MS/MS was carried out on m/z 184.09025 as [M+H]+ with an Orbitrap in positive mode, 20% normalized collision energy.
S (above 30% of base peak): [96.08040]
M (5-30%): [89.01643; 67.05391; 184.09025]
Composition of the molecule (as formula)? C8H13N3S
What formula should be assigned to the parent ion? C8H14N3S+
Which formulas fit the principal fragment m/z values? 96.08040 C6H10N+, 89.01643 C2H5N2S+, 67.05391 C5H7+
Predicted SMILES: C#CC(C)(C)N1CNC(=S)NC1
